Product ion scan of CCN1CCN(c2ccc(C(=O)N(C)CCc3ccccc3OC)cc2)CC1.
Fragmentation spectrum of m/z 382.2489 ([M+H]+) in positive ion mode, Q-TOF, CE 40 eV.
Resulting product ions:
small peaks | 105.0704
mid-size peaks | 105.0339	135.0809	146.0606
big peaks | 217.1339
CCS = 201.3
